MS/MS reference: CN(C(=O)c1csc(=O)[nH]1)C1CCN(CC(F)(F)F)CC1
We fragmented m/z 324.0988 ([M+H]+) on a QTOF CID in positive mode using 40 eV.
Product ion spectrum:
# Ion m/z	Rel. Int.
166.0846	100.0
138.0529	24.8
110.0217	16.0
112.0372	10.7
164.0687	3.3
124.0372	3.0
